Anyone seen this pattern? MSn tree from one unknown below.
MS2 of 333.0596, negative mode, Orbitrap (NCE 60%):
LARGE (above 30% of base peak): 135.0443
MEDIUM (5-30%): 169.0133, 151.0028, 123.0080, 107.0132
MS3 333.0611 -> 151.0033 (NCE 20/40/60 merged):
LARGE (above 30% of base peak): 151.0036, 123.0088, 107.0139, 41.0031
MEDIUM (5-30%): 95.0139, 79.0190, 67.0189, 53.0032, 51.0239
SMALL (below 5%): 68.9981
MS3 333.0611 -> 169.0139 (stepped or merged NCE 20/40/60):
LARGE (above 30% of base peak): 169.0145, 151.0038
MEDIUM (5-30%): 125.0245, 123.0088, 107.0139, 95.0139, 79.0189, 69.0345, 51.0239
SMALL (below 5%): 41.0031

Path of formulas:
C16H13O8- -(C9H10O4)-> C7H3O4-
adduct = [M+HCOO]-
formula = C15H12O6
smiles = O=C1CC(c2ccc(O)c(O)c2)Oc2c1ccc(O)c2O
name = Isookanin
reported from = Acacia papyrocarpa, Acacia melanoxylon, Acacia confusa
